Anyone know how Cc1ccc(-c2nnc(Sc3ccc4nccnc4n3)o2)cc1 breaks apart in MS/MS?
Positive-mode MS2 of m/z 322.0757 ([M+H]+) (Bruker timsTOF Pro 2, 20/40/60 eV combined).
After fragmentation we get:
89.040 (5) / 90.047 (11) / 91.055 (27) / 116.050 (12) / 117.058 (55) / 131.061 (15) / 135.002 (12) / 135.027 (3) / 159.056 (100) / 162.013 (15) / 205.019 (28) / 322.077 (6)
CCS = 170.8
